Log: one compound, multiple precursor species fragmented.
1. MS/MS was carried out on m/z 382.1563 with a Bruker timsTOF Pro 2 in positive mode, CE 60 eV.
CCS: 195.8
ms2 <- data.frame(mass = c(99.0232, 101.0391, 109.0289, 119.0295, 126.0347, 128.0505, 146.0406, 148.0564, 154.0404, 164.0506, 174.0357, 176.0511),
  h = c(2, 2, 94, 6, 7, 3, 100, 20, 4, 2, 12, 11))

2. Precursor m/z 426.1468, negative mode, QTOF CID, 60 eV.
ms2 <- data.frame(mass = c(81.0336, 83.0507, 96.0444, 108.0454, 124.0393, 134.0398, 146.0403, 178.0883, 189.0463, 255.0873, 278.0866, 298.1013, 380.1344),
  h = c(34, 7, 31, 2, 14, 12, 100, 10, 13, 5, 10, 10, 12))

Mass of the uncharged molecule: 381.1490 from 382.1563 as [M+H]+, 381.1486 from 426.1468 as [M+HCOO]-.
Formula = C21H20FN3O3
Fragments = from the [M+HCOO]- precursor, 298.1013 C16H13FN3O2-; 146.0403 C9H5FN-; 124.0393 C6H6NO2-; 96.0444 C5H6NO-; 81.0336 C5H5O-
Smiles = Cc1occc1C(=O)NC1CCN(C(=O)c2cnc3ccc(F)cc3c2)CC1
